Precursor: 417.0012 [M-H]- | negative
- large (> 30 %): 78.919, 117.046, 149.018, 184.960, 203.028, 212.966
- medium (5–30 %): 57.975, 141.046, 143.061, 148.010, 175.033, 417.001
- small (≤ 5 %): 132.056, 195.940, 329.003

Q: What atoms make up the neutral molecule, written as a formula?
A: C17H15BrN4O2S
Q: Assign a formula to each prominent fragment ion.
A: 212.966 C7H6BrN2O-, 203.028 C10H7N2OS-, 149.018 C7H5N2S-, 117.046 C7H5N2-, 78.919 Br-
Q: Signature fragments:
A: 78.919 = bromide
Q: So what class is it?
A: Organoheterocyclic compounds > Benzimidazoles
Q: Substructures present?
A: amide; phenol; thioether; benzene ring; imidazole; aryl bromide
Q: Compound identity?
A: KH7
Q: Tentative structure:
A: n1c(SC(C)C(=O)NN=Cc2cc(Br)ccc2O)[nH]c2ccccc12
Q: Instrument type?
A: Orbitrap ID-X, MSn scans merged into one pseudo-MS2
Q: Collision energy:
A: stepped or merged NCE 15/20/40/60
